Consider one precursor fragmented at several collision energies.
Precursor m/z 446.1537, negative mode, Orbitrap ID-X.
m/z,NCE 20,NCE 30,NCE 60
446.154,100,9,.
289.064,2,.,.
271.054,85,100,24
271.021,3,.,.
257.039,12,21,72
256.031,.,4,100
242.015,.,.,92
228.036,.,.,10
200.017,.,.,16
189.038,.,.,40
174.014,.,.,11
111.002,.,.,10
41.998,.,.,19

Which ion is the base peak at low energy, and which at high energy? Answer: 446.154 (C25H24N3O3S-) and 256.031 (C13H8N2O2S-), respectively.
ADDUCT: [M-H]-
FORMULA: C25H25N3O3S
SMILES: C(C)c1cccc(CC)c1NC(=O)Cn1cnc2scc(-c3ccc(OC)cc3)c2c1=O
